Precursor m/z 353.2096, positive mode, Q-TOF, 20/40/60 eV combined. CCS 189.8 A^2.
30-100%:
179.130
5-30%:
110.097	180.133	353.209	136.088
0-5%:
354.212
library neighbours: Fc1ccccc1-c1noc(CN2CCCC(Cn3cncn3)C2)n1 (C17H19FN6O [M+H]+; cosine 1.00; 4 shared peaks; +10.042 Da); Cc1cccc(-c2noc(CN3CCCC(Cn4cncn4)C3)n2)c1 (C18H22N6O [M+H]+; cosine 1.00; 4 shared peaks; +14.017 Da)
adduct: [M+H]+
formula: C19H24N6O
smiles: CCc1ccc(-c2noc(CN3CCCC(Cn4cncn4)C3)n2)cc1
